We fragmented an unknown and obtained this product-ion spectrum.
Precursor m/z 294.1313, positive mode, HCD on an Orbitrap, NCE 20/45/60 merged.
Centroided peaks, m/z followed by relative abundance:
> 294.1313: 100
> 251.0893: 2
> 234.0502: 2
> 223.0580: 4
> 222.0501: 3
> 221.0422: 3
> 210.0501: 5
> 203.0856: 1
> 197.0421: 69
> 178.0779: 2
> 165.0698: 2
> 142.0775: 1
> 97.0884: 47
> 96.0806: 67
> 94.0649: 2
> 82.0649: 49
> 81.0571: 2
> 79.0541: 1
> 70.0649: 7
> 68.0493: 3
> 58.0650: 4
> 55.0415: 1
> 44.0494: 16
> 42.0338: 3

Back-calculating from [M+H]+, 294.1313 - 1.0073 yields a neutral mass of 293.1240 Da.
15 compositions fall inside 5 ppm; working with C19H19NS (+0.7 ppm; RDBE 11).
Fragment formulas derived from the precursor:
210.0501 C14H10S+, loss of C5H10N
197.0421 C13H9S+, loss of C6H11N
97.0884 C6H11N+, loss of C13H9S
96.0806 C6H10N+, loss of C13H10S
82.0649 C5H8N+, loss of C14H12S
70.0649 C4H8N+, loss of C15H12S
44.0494 C2H6N+, loss of C17H14S
Suggested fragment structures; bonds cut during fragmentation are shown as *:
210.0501 *C(*)=C1c2ccccc2Sc2ccccc21
82.0649 *CCN(C)CC*
Identified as pimethixene (C19H19NS); SMILES: CN1CCC(=C2c3ccccc3Sc3ccccc32)CC1
